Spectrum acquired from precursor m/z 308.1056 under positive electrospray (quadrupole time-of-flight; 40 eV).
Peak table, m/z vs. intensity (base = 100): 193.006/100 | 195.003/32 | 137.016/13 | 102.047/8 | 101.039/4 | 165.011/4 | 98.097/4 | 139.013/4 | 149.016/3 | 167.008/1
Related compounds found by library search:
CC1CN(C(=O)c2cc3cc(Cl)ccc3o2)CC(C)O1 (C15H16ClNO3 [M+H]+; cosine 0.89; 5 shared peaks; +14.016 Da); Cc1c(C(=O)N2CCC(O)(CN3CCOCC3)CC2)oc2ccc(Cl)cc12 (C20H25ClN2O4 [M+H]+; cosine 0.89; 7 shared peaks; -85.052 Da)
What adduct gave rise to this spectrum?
[M+H]+
Formula:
C16H18ClNO3
Fragment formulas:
193.006 C10H6ClO2+; 165.011 C9H6ClO+; 137.016 C8H6Cl+; 102.047 C8H6+; 101.039 C8H5+; 98.097 C6H12N+
Which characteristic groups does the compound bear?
amide, benzene ring, morpholine, furan, aryl chloride
SMILES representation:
Cc1c(C(=O)N2CC(C)OC(C)C2)oc2c(Cl)cccc12
